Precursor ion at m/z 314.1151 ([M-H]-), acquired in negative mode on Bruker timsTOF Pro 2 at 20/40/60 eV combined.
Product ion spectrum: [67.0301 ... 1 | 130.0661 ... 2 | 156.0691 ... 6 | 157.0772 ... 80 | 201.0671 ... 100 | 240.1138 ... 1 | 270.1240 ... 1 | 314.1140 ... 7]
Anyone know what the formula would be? C16H17N3O4. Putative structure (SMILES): Cc1cc(C(=O)N2CCOCC2C(=O)O)ccc1-n1cccn1.
